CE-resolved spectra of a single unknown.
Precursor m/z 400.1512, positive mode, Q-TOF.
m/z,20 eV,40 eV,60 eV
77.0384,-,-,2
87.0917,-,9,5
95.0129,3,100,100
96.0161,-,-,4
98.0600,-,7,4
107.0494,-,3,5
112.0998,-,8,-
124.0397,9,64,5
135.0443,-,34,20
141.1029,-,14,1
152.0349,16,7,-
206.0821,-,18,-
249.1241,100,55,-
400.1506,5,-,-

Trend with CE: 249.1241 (C13H17N2O3+) dominant early, 95.0129 (C5H3O2+) dominant late.
Note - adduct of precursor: [M+H]+. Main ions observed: 249.1241 C13H17N2O3+, 206.0821 C11H12NO3+, 152.0349 C7H6NO3+, 141.1029 C7H13N2O+, 135.0443 C8H7O2+, 124.0397 C6H6NO2+, 95.0129 C5H3O2+. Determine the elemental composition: C20H21N3O6. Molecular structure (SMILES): O=C(NCC(=O)N1CCN(C(=O)C2COc3ccccc3O2)CC1)c1ccco1.
